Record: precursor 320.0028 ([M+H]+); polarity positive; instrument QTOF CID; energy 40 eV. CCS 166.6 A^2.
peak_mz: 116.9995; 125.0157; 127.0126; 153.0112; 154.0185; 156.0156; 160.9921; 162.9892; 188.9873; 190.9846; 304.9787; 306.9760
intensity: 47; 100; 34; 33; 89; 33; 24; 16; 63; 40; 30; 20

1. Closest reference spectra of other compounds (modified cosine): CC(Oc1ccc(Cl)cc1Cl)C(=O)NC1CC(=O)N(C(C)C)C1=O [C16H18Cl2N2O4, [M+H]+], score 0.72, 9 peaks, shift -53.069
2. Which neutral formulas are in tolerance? C9H9F4NO3S2 (-1.5 ppm), C14H4ClF2N3O2 (-1.5 ppm), C11H11Cl2N3O2S (+1.9 ppm), C9H2ClN9O3 (-4.4 ppm), C12H3ClF5N3 (+6.1 ppm); 73 CHNOPSFCl formulas within 10 ppm
3. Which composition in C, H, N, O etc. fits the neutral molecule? C11H11Cl2N3O2S
4. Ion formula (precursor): C11H12Cl2N3O2S+
5. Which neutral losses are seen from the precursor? CH3 (a methyl radical) to 304.9787
6. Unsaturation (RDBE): 7
7. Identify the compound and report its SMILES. n1cn(CCOc2cc(Cl)cc(Cl)c2)c(S(C)=O)n1
